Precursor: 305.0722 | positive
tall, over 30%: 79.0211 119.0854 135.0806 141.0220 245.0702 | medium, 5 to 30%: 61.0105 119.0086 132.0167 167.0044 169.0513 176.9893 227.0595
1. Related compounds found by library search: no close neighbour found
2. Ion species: [M]+
3. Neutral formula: C15H15NO4S
4. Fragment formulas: 167.0044 C7H5NO2S+
5. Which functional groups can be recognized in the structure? ester, methoxy, aniline nitrogen, sulfonamide, benzene ring
6. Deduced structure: O=S(=O)(Nc1cccc(C(=O)OC)c1)c1ccc(C)cc1
7. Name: MSAB
8. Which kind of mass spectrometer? Orbitrap ID-X
9. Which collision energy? NCE 30
